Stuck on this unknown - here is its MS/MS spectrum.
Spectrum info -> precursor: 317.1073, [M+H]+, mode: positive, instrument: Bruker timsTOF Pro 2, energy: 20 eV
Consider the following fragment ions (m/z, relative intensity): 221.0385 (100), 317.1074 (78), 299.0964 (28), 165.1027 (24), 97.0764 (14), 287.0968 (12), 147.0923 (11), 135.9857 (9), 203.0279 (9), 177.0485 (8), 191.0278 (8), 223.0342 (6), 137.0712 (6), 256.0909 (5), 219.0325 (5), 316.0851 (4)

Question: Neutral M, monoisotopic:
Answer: 316.0994
Question: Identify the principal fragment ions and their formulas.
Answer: 299.0964 C15H15N4OS+, 287.0968 C14H15N4OS+, 221.0385 C10H9N2O2S+, 165.1027 C9H13N2O+, 97.0764 C5H9N2+
Question: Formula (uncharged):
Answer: C15H16N4O2S
Question: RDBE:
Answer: 10
Question: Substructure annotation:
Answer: amide, nitrile, thiophene, pyrazole
Question: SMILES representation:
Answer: CCn1cc(C2OCCC2NC(=O)c2sccc2C#N)cn1
